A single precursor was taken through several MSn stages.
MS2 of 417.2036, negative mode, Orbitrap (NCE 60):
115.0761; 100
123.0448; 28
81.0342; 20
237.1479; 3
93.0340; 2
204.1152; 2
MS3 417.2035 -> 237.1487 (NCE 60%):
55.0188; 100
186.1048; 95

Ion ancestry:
C21H34ClO6- -(C7H13ClO3)-> C14H21O3-
- Selected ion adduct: [M+Cl]-
- Write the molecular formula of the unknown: C21H34O6
- Superclass/class: Organoheterocyclic compounds > Naphthofurans
- Give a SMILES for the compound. CCCCCC(=O)OC1C=C2COC(O)C2(O)C2(C)C(O)CCC(C)(C)C12
- State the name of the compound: (1,9,9b-trihydroxy-6,6,9a-trimethyl-3,5,5a,7,8,9-hexahydro-1H-benzo[e][2]benzofuran-5-yl) hexanoate
